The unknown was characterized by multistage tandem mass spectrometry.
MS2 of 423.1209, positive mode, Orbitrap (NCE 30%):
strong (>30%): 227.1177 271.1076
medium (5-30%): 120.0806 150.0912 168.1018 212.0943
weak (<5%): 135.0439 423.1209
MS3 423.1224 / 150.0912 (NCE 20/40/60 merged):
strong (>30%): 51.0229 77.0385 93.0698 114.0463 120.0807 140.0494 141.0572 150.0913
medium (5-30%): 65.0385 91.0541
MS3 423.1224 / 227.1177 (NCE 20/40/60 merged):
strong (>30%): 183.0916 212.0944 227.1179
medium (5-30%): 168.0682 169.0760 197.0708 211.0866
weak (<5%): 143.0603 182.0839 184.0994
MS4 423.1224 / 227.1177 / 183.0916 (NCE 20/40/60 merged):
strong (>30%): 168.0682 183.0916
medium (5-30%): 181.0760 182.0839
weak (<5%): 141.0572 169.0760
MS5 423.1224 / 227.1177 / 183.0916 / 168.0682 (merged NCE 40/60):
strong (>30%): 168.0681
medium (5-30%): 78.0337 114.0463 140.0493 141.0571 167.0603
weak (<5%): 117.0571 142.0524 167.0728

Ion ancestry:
C22H20ClN4O3+, minus C13H8ClN3O2 gives C9H12NO+
C22H20ClN4O3+, minus C8H5ClN2O2 gives C14H15N2O+, minus C2H4O gives C12H11N2+, minus CH3 gives C11H8N2+
ADDUCT: [M+H]+
FORMULA: C22H19ClN4O3
SMILES: COc1c(C)cnc(Cn2cccc(-c3nc(-c4ccccc4Cl)no3)c2=O)c1C
